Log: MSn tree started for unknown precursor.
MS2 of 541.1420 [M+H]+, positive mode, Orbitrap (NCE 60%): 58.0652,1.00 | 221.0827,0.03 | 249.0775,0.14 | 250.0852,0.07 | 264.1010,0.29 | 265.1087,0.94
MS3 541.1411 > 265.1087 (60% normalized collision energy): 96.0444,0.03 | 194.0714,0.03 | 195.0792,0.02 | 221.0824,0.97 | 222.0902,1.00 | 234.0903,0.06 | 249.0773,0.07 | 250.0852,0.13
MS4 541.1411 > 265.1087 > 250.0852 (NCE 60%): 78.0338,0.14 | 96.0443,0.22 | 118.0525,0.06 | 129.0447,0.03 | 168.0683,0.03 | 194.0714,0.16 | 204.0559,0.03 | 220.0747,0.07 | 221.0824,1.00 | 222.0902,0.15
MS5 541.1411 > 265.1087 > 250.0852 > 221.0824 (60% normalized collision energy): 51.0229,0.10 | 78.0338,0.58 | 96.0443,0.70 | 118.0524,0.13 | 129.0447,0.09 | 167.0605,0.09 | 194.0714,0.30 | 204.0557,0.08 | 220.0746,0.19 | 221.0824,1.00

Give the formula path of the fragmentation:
C25H26ClN6O4S+ -(C10H13ClN2O3S)-> C15H13N4O+ -(CH3)-> C14H10N4O+ -(CHO)-> C13H9N4+
{"formula": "C25H25ClN6O4S", "class": "Amino acids, peptides, and analogues", "smiles": "COc1ccc(Cl)c(Nc2nc3ccccc3nc2NS(=O)(=O)c2cccc(NC(=O)C(C)(C)N)c2)c1", "name": "Pilaralisib"}
